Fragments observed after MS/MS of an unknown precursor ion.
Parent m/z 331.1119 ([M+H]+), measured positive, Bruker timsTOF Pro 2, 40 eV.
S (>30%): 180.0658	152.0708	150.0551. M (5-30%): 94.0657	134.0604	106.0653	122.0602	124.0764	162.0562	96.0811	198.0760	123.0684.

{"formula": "C17H18N2O3S", "smiles": "O=C(c1coc(C2CCOCC2)n1)N1CCSc2ccccc21"}
